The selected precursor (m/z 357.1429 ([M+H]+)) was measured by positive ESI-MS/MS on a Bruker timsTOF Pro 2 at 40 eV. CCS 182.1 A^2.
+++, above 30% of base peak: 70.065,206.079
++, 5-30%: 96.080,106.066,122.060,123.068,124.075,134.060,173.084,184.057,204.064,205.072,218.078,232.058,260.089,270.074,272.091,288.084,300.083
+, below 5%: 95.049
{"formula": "C17H19F3N2O3", "rdbe": "8", "groups": "amide, lactam, benzene ring, trifluoromethyl", "smiles": "Cc1ccc(NC(=O)C2CC(=O)N(C3CC3)C2)c(OCC(F)(F)F)c1"}
